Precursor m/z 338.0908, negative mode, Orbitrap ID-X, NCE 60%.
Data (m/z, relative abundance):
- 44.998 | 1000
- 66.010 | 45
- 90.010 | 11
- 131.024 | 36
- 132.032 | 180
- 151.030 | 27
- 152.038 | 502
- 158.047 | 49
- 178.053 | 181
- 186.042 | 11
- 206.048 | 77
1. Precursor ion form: [M+HCOO]-
2. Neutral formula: C12H12FN5O3
3. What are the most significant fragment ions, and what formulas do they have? 206.048 C8H5FN5O-, 178.053 C7H5FN5-, 158.047 C7H4N5-, 152.038 C5H3FN5-, 132.032 C5H2N5-, 131.024 C5HN5-
4. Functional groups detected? alcohol, imidazole, pyrimidine, aryl fluoride, alkyne
5. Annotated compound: Islatravir
6. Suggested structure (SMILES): C1(C#C)(CO)OC(n2cnc3c(N)nc(F)nc32)CC1O
